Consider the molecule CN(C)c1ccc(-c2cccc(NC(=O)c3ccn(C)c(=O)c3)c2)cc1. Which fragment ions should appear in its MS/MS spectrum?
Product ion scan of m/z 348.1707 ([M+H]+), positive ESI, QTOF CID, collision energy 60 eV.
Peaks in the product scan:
+++ (above 30% of base peak): 80.0499 [C5H6N+],108.0450 [C6H6NO+],136.0400 [C7H6NO2+],263.1195 [C17H15N2O+],274.1089 [C18H14N2O+],289.1224,301.1216,302.1073 [C19H14N2O2+],304.1450 [C19H18N3O+],316.1085,317.1187 [C19H15N3O2+],332.1393 [C20H18N3O2+]
CCS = 204.1
